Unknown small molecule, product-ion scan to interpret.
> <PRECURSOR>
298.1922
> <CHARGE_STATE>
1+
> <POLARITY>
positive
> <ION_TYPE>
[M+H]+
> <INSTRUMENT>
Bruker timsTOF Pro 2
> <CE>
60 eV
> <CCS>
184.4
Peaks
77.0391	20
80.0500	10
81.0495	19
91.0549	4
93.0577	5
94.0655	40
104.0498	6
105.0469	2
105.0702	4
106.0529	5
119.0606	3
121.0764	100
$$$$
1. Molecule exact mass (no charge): 297.1841
2. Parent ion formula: C18H24N3O+
3. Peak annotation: 121.0764 C7H9N2+; 106.0529 C6H6N2+; 104.0498 C7H6N+; 94.0655 C6H8N+; 93.0577 C6H7N+; 80.0500 C5H6N+; 77.0391 C6H5+
4. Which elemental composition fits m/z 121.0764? C7H9N2+
5. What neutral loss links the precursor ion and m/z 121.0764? C11H15NO
6. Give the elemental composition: C18H23N3O
7. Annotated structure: c1n[nH]c2c1CCC(NC(=O)c1cccc(C(C)(C)C)c1)C2
